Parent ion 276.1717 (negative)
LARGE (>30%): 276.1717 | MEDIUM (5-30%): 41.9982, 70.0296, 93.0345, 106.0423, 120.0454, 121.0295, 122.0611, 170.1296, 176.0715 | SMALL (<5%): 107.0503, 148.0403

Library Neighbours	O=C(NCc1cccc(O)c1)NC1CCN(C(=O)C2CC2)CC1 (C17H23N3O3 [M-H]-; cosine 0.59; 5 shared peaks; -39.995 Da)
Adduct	[M-H]-
Formula	C15H23N3O2
Diagnostic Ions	41.9982 = cyanate
Smiles	CC(C(=O)NCc1cccc(O)c1)N1CCN(C)CC1
Instrument	Orbitrap ID-X, MSn scans merged into one pseudo-MS2
Collision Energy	NCE 20/40/45/60 merged
